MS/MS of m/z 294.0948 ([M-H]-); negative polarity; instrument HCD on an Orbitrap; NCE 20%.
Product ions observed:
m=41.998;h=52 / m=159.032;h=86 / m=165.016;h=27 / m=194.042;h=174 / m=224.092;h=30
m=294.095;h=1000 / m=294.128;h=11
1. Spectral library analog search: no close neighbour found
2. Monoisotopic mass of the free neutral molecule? 295.1031
3. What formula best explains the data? C12H16F3NO4
4. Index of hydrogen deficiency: 4
5. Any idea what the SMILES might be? CC(C)(C)OC(=O)N1CCC(=O)C(C(=O)C(F)(F)F)C1
